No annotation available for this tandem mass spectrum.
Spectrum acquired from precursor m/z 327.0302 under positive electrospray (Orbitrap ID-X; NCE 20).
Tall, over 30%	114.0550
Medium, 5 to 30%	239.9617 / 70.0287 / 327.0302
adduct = [M+H]+
formula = C14H12Cl2N2O3
smiles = C1COCCN1C(=O)Oc1c(Cl)cc(Cl)c2cccnc12
name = 5,7-dichloroquinolin-8-yl morpholine-4-carboxylate
